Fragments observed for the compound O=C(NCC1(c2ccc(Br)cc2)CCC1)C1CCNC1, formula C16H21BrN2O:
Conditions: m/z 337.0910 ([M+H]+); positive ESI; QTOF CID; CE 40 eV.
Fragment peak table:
#mz  I  Annotation
68.050  0.07  C4H6N+
69.034  0.08  C4H5O+
70.065  0.44  C4H8N+
86.060  0.39  C4H8NO+
98.060  0.75  C5H8NO+
129.070  0.09  C10H9+
144.094  0.25  C11H12+
168.965  1.00  C7H6Br+
223.013  0.16  C11H12Br+
310.063  0.07
CCS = 172.2
